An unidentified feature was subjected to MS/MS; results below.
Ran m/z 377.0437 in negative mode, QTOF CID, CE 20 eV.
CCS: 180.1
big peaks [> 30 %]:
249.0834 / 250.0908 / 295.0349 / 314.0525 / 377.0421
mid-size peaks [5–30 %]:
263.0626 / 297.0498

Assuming [M-H]-, subtracting the adduct gives 377.0437 + 1.0073 = 378.0510 Da for the neutral.
Mass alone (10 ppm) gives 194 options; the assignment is C17H15FN2O3S2, error +0.4 ppm, RDBE 11.
With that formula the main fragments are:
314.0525 C16H11FN2O2S-, loss of CH3OS
297.0498 C16H10FN2OS-, loss of CH4O2S
295.0349 C16H8FN2OS-, loss of CH6O2S
Substructure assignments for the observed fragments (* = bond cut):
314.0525 *Cc1ccccc1NS(=O)(=O)c1ccc(F)c2ncccc12
Output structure CS(=O)Cc1ccccc1NS(=O)(=O)c1ccc(F)c2ncccc12, formula C17H15FN2O3S2.
